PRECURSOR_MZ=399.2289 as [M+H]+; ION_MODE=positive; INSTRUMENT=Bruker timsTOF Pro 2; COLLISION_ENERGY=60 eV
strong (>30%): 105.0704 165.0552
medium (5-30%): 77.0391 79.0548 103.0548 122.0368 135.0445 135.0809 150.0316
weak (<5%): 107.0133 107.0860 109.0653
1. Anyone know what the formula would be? C23H30N2O4
2. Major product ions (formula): 165.0552 C9H9O3+, 122.0368 C7H6O2+, 105.0704 C8H9+, 79.0548 C6H7+, 77.0391 C6H5+
3. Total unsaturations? 10
4. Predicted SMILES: COc1ccc(C(=O)N2CCCN(Cc3cc(C)ccc3OC)CC2)c(OC)c1
